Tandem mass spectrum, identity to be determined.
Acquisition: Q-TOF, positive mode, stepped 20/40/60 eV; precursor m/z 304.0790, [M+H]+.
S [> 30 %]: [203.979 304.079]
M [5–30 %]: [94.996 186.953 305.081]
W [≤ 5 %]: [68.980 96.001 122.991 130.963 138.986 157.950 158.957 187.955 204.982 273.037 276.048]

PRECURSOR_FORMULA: C11H18N3O3S2+
Fragmentation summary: 203.979 C6H6NO3S2+; 186.953 C6H3O3S2+; 158.957 C5H3O2S2+; 94.996 C5H3S+
Assignment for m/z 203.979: C6H6NO3S2+
Which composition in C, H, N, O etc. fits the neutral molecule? C11H17N3O3S2
Annotated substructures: amide; secondary amine; sulfonamide; pyrrolidine; thiophene
Enter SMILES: Cc1sc(C(=O)N(C)C2CCNC2)cc1S(N)(=O)=O
